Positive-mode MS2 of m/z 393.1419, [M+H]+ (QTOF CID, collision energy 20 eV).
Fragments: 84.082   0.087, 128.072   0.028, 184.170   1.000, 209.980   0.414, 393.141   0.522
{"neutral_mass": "392.1341", "precursor_ion": "C18H25N4O2S2+", "fragments": "209.980 C7H4N3OS2+; 184.170 C11H22NO+; 84.082 C5H10N+", "diagnostic_ions": "84.082 = tetrahydropyridinium (piperidine type)", "formula": "C18H24N4O2S2", "rdbe": "9", "groups": "urea, piperidine, thiophene", "smiles": "O=C(Nc1nnc(-c2ccsc2)s1)N1CCC(OCC2CCCC2)CC1"}
